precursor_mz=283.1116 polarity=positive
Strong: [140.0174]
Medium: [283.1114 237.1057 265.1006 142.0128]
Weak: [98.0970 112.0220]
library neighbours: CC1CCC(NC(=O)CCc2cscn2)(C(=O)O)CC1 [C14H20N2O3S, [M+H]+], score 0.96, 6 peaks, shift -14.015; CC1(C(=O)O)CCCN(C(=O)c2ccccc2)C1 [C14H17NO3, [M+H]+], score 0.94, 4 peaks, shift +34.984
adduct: [M+H]+
neutral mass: 282.1038
candidate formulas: C13H18N2O3S (+1.8 ppm), C11H23O4PS (-4.1 ppm), C18H15FO2 (-4.6 ppm); 30 CHNOPSFCl formulas within 10 ppm
formula: C13H18N2O3S
rdbe: 6
groups: carboxylic acid; amide; thiazole
smiles: O=C(CCc1nccs1)NC1(C(=O)O)CCCCC1
instrument: Bruker timsTOF Pro 2
collision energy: 20 eV
ccs: 163.7
